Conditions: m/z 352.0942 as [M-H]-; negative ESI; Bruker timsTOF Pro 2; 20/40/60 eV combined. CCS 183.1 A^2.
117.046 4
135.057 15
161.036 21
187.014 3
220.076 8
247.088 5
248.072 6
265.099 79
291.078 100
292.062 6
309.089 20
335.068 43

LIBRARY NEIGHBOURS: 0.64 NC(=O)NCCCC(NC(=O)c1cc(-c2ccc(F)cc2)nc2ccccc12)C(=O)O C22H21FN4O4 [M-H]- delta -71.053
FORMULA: C18H15N3O5
NEUTRAL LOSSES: H3N (ammonia) to 335.068; CHNO (isocyanic acid) to 309.089
SMILES: NC(=O)NC(=O)c1cccc(NC(=O)C2Cc3ccccc3C(=O)O2)c1
